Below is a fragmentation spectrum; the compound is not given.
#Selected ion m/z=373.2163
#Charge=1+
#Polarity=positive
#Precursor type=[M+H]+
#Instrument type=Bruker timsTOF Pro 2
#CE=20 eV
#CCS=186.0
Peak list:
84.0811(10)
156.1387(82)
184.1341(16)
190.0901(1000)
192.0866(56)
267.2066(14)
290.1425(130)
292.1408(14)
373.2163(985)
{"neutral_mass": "372.2083", "precursor_ion": "C18H33N2O4S+", "fragments": "190.0901 C8H16NO2S+; 156.1387 C9H18NO+", "formula": "C18H32N2O4S", "groups": "amide, sulfonamide, piperidine", "name": "2-[1-(propane-1-sulfonyl)piperidine-2-carbonyl]-9-oxa-2-azaspiro[5.5]undecane", "smiles": "C1CC2(CCCN(C(=O)C3CCCCN3S(=O)(=O)CCC)C2)CCO1"}
